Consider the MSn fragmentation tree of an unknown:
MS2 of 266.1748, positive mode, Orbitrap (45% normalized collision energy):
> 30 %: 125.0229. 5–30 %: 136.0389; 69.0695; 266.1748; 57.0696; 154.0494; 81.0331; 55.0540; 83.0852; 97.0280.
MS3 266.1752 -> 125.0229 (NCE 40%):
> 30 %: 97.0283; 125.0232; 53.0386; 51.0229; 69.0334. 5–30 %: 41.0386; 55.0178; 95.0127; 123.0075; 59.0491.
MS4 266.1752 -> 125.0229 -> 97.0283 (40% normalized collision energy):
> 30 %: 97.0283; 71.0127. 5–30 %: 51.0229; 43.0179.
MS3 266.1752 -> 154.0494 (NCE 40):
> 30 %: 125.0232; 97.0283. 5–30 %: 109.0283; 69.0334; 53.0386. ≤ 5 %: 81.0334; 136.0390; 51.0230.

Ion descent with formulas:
C15H24NO3+ -(C9H19N)-> C6H5O3+ -(CO)-> C5H5O2+
C15H24NO3+ -(C8H16)-> C7H8NO3+
1. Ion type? [M+H]+
2. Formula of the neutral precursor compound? C15H23NO3
3. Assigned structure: C1(CC(C)(C)C)CCCN1Cc1ccoc1C(=O)O
